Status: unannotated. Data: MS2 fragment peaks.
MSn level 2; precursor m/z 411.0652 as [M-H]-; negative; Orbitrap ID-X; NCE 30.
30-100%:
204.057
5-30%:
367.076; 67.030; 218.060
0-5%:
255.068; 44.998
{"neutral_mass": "412.0738", "fragments": "367.076 C19H13ClFN4O-; 204.057 C13H6N3-; 67.030 C3H3N2-", "formula": "C20H14ClFN4O3", "smiles": "O=C(O)C1=CC(c2ccc(Cl)cc2)n2ncc(C(=O)Nc3ccc(F)cc3)c2N1", "name": "7-(4-CHLOROPHENYL)-3-[(4-FLUOROPHENYL)CARBAMOYL]-4H,7H-PYRAZOLO[1,5-A]PYRIMIDINE-5-CARBOXYLIC ACID"}
